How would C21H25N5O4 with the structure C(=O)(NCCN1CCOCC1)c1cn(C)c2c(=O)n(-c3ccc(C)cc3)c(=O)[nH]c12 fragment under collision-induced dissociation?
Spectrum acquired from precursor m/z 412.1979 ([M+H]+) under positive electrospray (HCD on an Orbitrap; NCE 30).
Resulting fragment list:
325.129 100
412.197 11
300.099 6
282.087 5
192.077 4
